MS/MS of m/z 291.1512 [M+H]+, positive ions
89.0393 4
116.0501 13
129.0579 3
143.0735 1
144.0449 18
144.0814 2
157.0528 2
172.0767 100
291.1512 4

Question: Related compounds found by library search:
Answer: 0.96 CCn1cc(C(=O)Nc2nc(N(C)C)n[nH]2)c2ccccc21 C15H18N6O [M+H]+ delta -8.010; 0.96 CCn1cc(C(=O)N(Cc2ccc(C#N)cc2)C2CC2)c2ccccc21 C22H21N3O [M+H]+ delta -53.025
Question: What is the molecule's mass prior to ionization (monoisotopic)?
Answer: 290.1431
Question: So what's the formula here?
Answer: C16H19FN2O2
Question: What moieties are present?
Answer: amide; alcohol; benzene ring; indole; pyrrolidine
Question: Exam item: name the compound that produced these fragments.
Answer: [(2S,4S)-1-(1-ethyl-1H-indole-3-carbonyl)-4-fluoropyrrolidin-2-yl]methanol
Question: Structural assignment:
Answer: CCn1cc(C(=O)N2CC(F)CC2CO)c2ccccc21
Question: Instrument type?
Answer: Bruker timsTOF Pro 2
Question: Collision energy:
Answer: stepped 20/40/60 eV
Question: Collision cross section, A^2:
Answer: 167.9
